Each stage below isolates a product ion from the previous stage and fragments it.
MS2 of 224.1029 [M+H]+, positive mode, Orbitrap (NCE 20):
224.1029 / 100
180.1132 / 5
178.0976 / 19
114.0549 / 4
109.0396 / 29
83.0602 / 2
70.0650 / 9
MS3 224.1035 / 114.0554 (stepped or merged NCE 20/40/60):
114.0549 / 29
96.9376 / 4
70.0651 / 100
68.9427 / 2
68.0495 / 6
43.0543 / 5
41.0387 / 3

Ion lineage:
C10H14N3O3+, minus C5H6N2O gives C5H8NO2+
1. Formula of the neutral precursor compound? C10H13N3O3
2. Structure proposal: O=C(O)C1CCCN1C(=O)c1ccnn1C
